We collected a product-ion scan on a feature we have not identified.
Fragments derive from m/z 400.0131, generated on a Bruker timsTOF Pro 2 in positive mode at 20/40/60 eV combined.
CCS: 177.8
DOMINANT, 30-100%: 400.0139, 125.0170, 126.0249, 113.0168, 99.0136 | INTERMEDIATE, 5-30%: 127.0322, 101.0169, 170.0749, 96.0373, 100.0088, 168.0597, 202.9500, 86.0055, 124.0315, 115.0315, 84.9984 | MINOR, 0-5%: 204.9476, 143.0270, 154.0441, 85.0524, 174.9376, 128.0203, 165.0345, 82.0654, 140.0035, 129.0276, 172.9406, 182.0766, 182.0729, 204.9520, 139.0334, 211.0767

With [M+H]+ as the ion type, we get M = 400.0131 - 1.0073 = 399.0058.
The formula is C15H15BrFN3O2S (+1.5 ppm, RDBE 9).
Which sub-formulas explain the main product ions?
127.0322 C5H7N2S+, loss of C10H9BrFNO2
126.0249 C5H6N2S+, loss of C10H10BrFNO2
125.0170 C5H5N2S+, loss of C10H11BrFNO2
113.0168 C4H5N2S+, loss of C11H11BrFNO2
101.0169 C3H5N2S+, loss of C12H11BrFNO2
Conclusion: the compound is O=C(COc1ccc(Br)cc1F)N1CCN(c2nccs2)CC1, formula C15H15BrFN3O2S.
